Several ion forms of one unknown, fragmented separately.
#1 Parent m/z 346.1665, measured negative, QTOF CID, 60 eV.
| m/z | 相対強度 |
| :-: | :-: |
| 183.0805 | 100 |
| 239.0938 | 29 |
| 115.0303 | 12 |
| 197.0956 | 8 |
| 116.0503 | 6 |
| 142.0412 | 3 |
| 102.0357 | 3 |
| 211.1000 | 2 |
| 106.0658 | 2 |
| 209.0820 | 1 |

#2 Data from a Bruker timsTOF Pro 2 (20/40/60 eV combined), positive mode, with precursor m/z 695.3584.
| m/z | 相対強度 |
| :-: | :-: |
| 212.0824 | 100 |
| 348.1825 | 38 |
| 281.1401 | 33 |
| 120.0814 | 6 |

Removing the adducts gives 347.1738 from 346.1665 as [M-H]-, 347.1756 from 695.3584 as [2M+H]+.
1. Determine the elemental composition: C20H21N5O
2. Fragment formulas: from the [2M+H]+ precursor, 348.1825 C20H22N5O+, 281.1401 C16H17N4O+, 212.0824 C12H10N3O+, 120.0814 C8H10N+
3. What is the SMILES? O=C(c1ccc(-c2nc(C3CC3)n[nH]2)cc1)N1CCCC1c1ccc[nH]1
